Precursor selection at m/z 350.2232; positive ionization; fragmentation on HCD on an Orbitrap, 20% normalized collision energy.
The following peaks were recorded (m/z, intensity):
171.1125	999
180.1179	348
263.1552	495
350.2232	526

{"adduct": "[M+H]+", "formula": "C19H28FN3O2", "smiles": "CC(CN1CCOCC1)NC(=O)N1CCCC1Cc1ccc(F)cc1"}
